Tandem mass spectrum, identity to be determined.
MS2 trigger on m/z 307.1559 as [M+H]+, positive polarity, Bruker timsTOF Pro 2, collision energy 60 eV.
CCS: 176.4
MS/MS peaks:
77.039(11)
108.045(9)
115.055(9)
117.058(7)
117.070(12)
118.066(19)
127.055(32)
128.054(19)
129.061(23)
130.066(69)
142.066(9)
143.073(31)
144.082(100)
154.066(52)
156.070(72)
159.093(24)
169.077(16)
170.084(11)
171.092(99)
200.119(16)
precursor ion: C18H19N4O+
fragments: 200.119 C12H14N3+; 171.092 C11H11N2+; 170.084 C11H10N2+; 169.077 C11H9N2+; 159.093 C10H11N2+; 156.070 C10H8N2+; 154.066 C11H8N+; 77.039 C6H5+
diagnostic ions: 77.039 = phenyl
formula: C18H18N4O
smiles: Cc1cc[nH]c1C(=O)N1CCc2c(cnn2-c2ccccc2)C1
name: 3-methyl-2-{1-phenyl-1H,4H,5H,6H,7H-pyrazolo[4,3-c]pyridine-5-carbonyl}-1H-pyrrole
